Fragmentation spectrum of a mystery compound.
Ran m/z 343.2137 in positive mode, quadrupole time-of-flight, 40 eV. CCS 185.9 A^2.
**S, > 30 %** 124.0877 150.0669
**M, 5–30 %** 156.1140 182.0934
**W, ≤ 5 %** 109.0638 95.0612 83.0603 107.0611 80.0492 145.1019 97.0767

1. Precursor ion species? [M+H]+
2. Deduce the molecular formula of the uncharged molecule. C19H26N4O2
3. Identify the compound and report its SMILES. COCCc1cc(NC(=O)NCC2(C)Cc3ccccc3C2)n(C)n1
